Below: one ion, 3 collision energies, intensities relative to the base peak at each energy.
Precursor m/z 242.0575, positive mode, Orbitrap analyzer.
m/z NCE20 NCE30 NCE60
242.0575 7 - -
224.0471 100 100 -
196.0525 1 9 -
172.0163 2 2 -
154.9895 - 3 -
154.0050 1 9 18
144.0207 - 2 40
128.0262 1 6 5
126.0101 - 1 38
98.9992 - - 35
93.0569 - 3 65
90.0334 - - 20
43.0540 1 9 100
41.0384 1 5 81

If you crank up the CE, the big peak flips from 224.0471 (C11H11ClNO2+) to 43.0540 (C3H7+).
1. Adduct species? [M+H]+
2. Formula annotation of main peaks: 224.0471 C11H11ClNO2+; 154.0050 C7H5ClNO+; 144.0207 C6H7ClNO+; 126.0101 C6H5ClN+; 93.0569 C6H7N+; 90.0334 C6H4N+; 43.0540 C3H7+; 41.0384 C3H5+
3. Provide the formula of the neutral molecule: C11H12ClNO3
4. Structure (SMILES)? CC(C)C(=O)Nc1ccc(Cl)c(C(=O)O)c1
